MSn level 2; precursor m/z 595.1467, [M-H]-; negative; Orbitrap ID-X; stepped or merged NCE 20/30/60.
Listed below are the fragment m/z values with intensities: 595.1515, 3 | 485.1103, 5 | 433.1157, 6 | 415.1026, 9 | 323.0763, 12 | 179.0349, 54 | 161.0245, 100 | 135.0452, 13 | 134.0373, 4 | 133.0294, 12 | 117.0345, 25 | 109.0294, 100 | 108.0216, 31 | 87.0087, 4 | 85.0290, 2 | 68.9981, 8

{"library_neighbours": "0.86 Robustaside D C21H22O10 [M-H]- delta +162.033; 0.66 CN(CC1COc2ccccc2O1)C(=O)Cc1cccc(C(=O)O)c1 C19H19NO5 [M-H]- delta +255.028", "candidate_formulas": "C30H28O13 (+1.7 ppm), C33H29F4O2PS (-3.7 ppm), C20H33Cl2F3N6O5S (-3.8 ppm), C24H24ClF3N8O5 (+4.9 ppm); 462 CHNOPSFCl formulas within 5 ppm", "formula": "C30H28O13", "fragments": "323.0763 C15H15O8-; 179.0349 C9H7O4-; 161.0245 C9H5O3-; 135.0452 C8H7O2-; 133.0294 C8H5O2-; 117.0345 C8H5O-; 109.0294 C6H5O2-; 108.0216 C6H4O2-", "rdbe": "17", "class": "Lipids and lipid-like molecules > Saccharolipids", "smiles": "OC1(C=CC(=O)OCC2OC(Oc3ccc(O)cc3)C(O)C(OC(=O)C=CC3(O)C=CC(=O)C=C3)C2O)C=CC(=O)C=C1"}
